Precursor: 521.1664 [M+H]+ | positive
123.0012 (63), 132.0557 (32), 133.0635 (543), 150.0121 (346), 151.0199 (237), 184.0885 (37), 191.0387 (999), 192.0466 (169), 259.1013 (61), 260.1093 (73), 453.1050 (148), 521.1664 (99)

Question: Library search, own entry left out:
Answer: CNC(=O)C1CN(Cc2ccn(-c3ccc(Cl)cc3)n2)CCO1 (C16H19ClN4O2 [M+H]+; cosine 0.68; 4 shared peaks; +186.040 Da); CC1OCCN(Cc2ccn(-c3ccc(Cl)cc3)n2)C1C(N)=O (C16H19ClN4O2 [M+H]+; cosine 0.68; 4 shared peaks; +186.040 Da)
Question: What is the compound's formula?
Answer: C27H28N4O3S2
Question: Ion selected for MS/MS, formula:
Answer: C27H29N4O3S2+
Question: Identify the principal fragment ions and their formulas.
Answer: 453.1050 C22H21N4O3S2+; 259.1013 C13H15N4S+; 191.0387 C8H7N4S+
Question: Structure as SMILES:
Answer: Cc1cc(OCc2nnc(SC3CCCC3)n2-c2cccnc2)ccc1-c1ccc(S(C)(=O)=O)cc1
Question: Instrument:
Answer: Orbitrap ID-X
Question: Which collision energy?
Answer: NCE 20/30/60 merged
